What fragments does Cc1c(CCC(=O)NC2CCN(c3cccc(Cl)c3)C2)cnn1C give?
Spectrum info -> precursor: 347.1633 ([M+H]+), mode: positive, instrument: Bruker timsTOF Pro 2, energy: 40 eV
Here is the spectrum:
97.0769 26
109.0767 999
138.0113 35
140.0271 22
151.0874 88
178.0424 22
180.0584 412
197.0848 51
